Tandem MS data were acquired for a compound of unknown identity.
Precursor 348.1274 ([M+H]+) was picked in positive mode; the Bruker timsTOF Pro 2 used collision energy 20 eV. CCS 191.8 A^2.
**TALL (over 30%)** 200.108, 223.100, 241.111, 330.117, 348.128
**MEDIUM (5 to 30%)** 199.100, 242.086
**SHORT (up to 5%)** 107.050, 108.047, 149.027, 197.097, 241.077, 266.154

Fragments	330.117 C18H20NO3S+, 242.086 C11H16NO3S+, 241.111 C15H15NO2+, 200.108 C13H14NO+, 149.027 C5H9O3S+, 107.050 C7H7O+
Neutral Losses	H2O (water) to 330.117
Formula	C18H21NO4S
Rdbe	9
Groups	amide; sulfone; benzene ring
Smiles	CCCS(=O)(=O)CC(=O)Nc1ccc(Oc2ccc(C)cc2)cc1
